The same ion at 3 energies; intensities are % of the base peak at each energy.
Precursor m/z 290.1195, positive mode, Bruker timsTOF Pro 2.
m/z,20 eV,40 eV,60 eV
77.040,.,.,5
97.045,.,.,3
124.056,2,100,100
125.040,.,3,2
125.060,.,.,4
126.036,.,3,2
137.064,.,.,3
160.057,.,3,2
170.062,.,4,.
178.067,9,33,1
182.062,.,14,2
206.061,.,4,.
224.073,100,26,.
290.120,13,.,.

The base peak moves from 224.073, C11H11FNO3+, at the lowest energy to 124.056, C7H7FN+, at the highest.
- Which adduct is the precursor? [M+H]+
- Which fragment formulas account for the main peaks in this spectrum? 224.073 C11H11FNO3+, 182.062 C9H9FNO2+, 178.067 C10H9FNO+, 124.056 C7H7FN+
- What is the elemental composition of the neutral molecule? C16H16FNO3
- What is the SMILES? O=C(O)Cc1ccc(NC(=O)C2CC3C=CC2C3)cc1F
